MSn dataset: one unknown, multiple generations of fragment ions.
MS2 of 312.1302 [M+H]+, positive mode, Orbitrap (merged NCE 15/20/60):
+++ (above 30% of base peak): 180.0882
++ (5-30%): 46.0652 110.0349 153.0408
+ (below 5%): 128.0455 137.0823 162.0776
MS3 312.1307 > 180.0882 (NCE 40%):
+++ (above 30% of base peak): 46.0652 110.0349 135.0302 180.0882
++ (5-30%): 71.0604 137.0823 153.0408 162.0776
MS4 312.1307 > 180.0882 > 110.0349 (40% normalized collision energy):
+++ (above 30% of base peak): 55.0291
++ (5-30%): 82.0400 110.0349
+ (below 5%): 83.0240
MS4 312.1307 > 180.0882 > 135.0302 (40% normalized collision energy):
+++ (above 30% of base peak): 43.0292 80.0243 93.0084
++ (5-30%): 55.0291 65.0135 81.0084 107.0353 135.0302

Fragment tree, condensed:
C12H18N5O5+ -(C5H8O4)-> C7H10N5O+ -(C2H7N)-> C5H3N4O+
{"formula": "C12H17N5O5", "np_class": "Carbohydrates / Nucleosides / Purine nucleos(t)ides", "smiles": "c1(N(C)C)nc(=O)c2ncn(C3OC(CO)C(O)C3O)c2[nH]1", "name": "N,N-Dimethylguanosine", "reported_from": "Lactobacillus acidophilus"}
